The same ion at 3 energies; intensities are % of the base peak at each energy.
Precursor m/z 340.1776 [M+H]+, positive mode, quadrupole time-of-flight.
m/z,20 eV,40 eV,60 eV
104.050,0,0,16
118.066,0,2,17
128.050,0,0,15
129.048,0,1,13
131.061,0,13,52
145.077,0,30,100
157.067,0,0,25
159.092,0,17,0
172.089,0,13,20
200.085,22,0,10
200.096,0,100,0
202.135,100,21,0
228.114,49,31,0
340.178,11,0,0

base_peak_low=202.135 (C12H16N3+); base_peak_high=145.077 (C9H9N2+)
fragments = 228.114 C13H14N3O+, 202.135 C12H16N3+, 172.089 C10H10N3+, 159.092 C10H11N2+, 145.077 C9H9N2+, 131.061 C8H7N2+, 128.050 C9H6N+, 118.066 C8H8N+
formula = C18H21N5O2
smiles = N1(C(=O)NCc2cc(C)on2)CCCN(c2ccccc2C#N)CC1
